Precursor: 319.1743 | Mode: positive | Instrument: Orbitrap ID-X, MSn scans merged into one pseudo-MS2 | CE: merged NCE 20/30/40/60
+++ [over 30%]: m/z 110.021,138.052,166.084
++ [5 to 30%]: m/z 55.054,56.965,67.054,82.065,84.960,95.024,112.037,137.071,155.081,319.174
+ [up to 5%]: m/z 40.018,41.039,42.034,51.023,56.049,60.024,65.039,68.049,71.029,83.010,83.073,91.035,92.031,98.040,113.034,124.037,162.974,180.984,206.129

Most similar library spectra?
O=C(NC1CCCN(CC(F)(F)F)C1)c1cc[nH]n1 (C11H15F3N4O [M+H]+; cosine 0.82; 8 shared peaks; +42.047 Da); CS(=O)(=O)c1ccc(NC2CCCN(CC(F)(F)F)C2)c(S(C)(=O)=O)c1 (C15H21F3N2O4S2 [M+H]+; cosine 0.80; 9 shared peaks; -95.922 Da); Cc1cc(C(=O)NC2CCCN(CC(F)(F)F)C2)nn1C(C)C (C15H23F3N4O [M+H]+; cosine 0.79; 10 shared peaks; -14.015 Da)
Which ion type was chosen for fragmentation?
[M+H]+
What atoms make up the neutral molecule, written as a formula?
C14H21F3N4O
Parent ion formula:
C14H22F3N4O+
Give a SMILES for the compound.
CC(C)n1ccc(C(=O)NC2CCCN(CC(F)(F)F)C2)n1
